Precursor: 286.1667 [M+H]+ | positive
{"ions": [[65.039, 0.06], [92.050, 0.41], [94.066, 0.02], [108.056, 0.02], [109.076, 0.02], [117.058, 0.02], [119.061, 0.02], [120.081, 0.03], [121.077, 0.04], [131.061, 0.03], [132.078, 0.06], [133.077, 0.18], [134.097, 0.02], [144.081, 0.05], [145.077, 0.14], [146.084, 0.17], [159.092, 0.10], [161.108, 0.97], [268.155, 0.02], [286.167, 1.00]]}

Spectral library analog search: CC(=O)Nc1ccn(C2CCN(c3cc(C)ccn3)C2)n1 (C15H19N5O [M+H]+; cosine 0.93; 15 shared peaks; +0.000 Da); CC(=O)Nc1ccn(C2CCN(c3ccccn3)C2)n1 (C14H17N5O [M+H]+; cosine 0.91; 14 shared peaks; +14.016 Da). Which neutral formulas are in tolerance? C15H19N5O (+1.6 ppm), C15H27NS2 (+3.3 ppm), C14H24ClN3O (-4.8 ppm), C10H19F4N5 (+6.2 ppm); 15 CHNOPSFCl formulas within 10 ppm. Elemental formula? C15H19N5O. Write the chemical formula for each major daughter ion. 161.108 C10H13N2+; 159.092 C10H11N2+; 146.084 C9H10N2+; 145.077 C9H9N2+; 144.081 C10H10N+; 133.077 C8H9N2+; 121.077 C7H9N2+; 92.050 C6H6N+. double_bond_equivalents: 9. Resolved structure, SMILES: CC(=O)Nc1ccn(C2CCN(c3cccc(C)n3)C2)n1. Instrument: Bruker timsTOF Pro 2. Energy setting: stepped 20/40/60 eV. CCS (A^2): 159.3.
